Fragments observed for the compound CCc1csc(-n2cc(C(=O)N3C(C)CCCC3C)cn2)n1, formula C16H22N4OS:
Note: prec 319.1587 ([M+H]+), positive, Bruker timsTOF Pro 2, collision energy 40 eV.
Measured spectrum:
mzs = [139.033, 151.033, 154.044, 179.028, 206.039, 223.066]
intensities = [0.03, 0.04, 0.06, 1.00, 0.66, 0.04]
